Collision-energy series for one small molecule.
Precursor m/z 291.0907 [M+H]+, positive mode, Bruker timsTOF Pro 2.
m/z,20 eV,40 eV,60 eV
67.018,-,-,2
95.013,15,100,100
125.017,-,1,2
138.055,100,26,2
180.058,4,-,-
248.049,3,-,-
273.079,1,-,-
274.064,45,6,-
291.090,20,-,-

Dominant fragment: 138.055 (C7H8NO2+) at low energy, 95.013 (C5H3O2+) at high energy.
Which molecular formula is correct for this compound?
C15H15ClN2O2
Identify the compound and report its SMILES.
O=C(c1ccoc1)N1CCNC(c2cccc(Cl)c2)C1
